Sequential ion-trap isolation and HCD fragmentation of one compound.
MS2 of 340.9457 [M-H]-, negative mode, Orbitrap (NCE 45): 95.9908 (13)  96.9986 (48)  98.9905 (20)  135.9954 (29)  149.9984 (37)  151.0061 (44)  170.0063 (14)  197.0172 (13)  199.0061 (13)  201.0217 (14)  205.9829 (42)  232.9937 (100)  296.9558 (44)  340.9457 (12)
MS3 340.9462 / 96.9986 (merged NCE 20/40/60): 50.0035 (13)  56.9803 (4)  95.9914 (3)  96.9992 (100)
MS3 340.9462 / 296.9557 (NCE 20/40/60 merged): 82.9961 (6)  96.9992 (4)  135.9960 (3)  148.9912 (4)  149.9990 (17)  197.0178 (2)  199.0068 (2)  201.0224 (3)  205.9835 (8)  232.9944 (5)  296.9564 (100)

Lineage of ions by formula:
C12H6ClN2O4S2-, minus CO2 gives C11H6ClN2O2S2-
FORMULA: C12H7ClN2O4S2
SMILES: N#Cc1cc(NS(=O)(=O)c2ccc(C(=O)O)s2)ccc1Cl
